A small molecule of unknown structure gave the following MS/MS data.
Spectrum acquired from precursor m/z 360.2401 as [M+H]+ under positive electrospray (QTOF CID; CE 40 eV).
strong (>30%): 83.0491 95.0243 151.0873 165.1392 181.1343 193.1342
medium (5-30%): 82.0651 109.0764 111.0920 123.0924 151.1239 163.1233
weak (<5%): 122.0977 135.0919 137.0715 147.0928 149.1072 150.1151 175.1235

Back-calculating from [M+H]+, 360.2401 - 1.0073 yields a neutral mass of 359.2328 Da.
Mass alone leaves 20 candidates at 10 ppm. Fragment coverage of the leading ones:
C16H30FN5O3 -1.2 ppm, 99%
C19H29N5O2 +1.9 ppm, 100%
C17H34N3O3P -2.7 ppm, 99%
C16H33N5O2S -7.4 ppm, 99%
With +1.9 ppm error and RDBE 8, C19H29N5O2 fits the fragments better than the alternatives.
Here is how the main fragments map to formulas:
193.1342 C11H17N2O+, loss of C8H13N3O
181.1343 C10H17N2O+, loss of C9H13N3O
165.1392 C10H17N2+, loss of C9H13N3O2
151.1239 C9H15N2+, loss of C10H15N3O2
151.0873 C8H11N2O+, loss of C11H19N3O
123.0924 C7H11N2+, loss of C12H19N3O2
111.0920 C6H11N2+, loss of C13H19N3O2
95.0243 C4H3N2O+, loss of C15H27N3O
83.0491 C5H7O+, loss of C14H23N5O
Final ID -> Cc1nn(C)c(C)c1C1OCCC1CNC(=O)c1cnn(CC(C)C)c1 | C19H29N5O2
